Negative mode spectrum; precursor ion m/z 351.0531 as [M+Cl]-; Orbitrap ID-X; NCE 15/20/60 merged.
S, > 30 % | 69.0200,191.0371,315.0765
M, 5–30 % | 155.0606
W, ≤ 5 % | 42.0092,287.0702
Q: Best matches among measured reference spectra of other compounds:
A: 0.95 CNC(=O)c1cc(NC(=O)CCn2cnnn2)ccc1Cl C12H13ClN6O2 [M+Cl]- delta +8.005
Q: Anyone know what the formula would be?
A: C14H13ClN6O
Q: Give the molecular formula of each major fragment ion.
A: 315.0765 C14H12ClN6O-, 155.0606 C10H7N2-, 69.0200 CHN4-
Q: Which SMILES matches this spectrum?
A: O=C(CCn1cnnn1)Nc1cc(-n2cccc2)ccc1Cl
